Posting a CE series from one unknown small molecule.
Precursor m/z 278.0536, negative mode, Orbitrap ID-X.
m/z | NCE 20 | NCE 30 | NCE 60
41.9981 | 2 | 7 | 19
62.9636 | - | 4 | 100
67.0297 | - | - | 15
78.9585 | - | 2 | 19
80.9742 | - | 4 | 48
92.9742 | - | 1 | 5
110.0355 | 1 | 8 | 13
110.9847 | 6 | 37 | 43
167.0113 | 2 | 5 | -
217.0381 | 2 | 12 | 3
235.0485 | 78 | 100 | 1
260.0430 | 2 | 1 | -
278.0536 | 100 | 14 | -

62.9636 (O2P-) becomes the base peak at high energy, while 278.0536 (C8H13N3O6P-) holds that role at low energy.
ADDUCT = [M-H]-
FORMULA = C8H14N3O6P
SMILES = OP(=O)(O)COC(CO)Cn1ccc(N)nc1=O
NAME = Cidofovir
